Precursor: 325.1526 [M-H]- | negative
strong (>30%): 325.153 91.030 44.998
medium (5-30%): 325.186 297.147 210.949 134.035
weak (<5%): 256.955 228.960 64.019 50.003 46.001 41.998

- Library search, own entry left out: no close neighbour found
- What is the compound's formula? C15H18N8O
- Main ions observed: 91.030 C5H3N2-, 64.019 C4H2N-, 50.003 C3N-
- Enter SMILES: CN1CC(NC(=O)c2ccn3nnnc3c2)C(c2cncn2C)C1
- MS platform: Orbitrap ID-X
- Which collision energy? NCE 20
